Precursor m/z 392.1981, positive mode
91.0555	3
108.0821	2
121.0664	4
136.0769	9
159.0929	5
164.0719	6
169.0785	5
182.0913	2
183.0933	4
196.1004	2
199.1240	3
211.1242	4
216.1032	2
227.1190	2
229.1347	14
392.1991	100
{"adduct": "[M+H]+", "formula": "C23H25N3O3", "fragments": "229.1347 C14H17N2O+; 211.1242 C14H15N2+; 183.0933 C12H11N2+; 169.0785 C11H9N2+; 164.0719 C9H10NO2+; 159.0929 C10H11N2+; 136.0769 C8H10NO+; 121.0664 C8H9O+", "smiles": "Cc1ccccc1-n1nccc1C1OCCC1C(=O)Nc1ccc(C)c(O)c1C", "instrument": "Bruker timsTOF Pro 2", "collision_energy": "20/40/60 eV combined", "ccs": "196.3"}
